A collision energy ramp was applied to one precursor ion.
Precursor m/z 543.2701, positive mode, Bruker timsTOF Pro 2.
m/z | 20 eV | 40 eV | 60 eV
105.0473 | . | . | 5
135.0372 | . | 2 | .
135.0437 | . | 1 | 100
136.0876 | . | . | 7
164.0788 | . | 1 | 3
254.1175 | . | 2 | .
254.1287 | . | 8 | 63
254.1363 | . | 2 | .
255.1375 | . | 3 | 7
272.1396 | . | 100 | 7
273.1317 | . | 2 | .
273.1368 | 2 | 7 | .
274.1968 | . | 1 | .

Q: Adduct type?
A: [2M+H]+
Q: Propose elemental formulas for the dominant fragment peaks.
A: 272.1396 C15H18N3O2+, 254.1287 C15H16N3O+, 135.0437 C8H7O2+
Q: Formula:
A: C15H17N3O2
Q: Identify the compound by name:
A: N-(3-cyclopropyl-4-methyl-1H-pyrazol-5-yl)-4-methoxybenzamide
Q: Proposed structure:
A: c1(C(=O)Nc2[nH]nc(C3CC3)c2C)ccc(OC)cc1
